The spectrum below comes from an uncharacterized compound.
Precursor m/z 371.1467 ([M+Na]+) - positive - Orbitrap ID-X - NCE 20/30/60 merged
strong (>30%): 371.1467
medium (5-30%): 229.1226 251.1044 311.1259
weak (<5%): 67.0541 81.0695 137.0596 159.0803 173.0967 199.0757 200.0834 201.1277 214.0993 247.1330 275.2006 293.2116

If [M+Na]+ is correct, the neutral compound is 371.1467 - 22.9892 = 348.1575 Da.
Exam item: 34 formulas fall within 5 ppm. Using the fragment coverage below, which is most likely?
C19H24O6 +0.5 ppm, 93%
C12H24N6O4S -1.4 ppm, 88%
C10H18F2N10O2 -2.1 ppm, 93%
C13H25N4O5P +3.5 ppm, 86%
C11H22FN8O2P -3.6 ppm, 93%
Equal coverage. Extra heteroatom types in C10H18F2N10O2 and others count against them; C19H24O6 stands (+0.5 ppm, RDBE 8).
Observed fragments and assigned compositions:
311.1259 C17H20NaO4+, loss of acetic acid (C2H4O2)
251.1044 C15H16NaO2+, loss of C4H8O4
229.1226 C15H17O2+, loss of C4H7NaO4
Each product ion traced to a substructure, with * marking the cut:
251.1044 *C1CCC(C)C2(C)C(*)c3c(C)coc3C(=O)C12
229.1226 *C1CCC(C)C2(C)C(*)c3c(C)coc3C(=O)C12
Record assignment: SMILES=O=C(C)OC1CCC(C)C2(C)C(OC(C)=O)c3c(C)coc3C(=O)C12; formula=C19H24O6
Stereochemistry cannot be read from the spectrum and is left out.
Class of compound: Prenol lipids / Sesquiterpenoids
